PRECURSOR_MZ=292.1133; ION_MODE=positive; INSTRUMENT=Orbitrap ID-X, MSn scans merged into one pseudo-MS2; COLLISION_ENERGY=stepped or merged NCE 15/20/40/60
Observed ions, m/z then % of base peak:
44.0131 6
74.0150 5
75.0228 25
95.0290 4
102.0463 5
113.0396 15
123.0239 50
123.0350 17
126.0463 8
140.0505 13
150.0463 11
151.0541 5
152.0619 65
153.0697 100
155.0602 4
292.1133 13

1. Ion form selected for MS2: [M+H-H2O]+
2. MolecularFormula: C19H16FNO2
3. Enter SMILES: O=C(NCC(O)c1cccc2ccccc12)c1cccc(F)c1
